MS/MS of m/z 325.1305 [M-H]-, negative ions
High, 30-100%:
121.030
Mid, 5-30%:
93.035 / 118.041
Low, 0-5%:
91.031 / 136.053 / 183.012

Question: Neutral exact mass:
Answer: 326.1379
Question: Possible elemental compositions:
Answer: C17H18N4O3 (-0.3 ppm), C13H22F3N2O2P (+2.1 ppm), C10H24ClN6O2P (-2.8 ppm), C9H19FN6O6 (+8.5 ppm), C13H22N6S2 (+9.3 ppm); 45 CHNOPSFCl formulas within 10 ppm
Question: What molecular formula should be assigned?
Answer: C17H18N4O3
Question: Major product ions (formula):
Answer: 121.030 C7H5O2-, 118.041 C6H4N3-, 93.035 C6H5O-
Question: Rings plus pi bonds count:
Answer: 11
Question: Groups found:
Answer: amide, methoxy, benzene ring, pyridine
Question: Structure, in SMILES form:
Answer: COc1ccc(CC(=O)NCc2nnc3ccccn23)cc1OC
Question: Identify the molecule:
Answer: 2-(3,4-dimethoxyphenyl)-N-({[1,2,4]triazolo[4,3-a]pyridin-3-yl}methyl)acetamide
Question: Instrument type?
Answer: Bruker timsTOF Pro 2
Question: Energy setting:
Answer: 60 eV
Question: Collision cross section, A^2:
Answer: 174.6
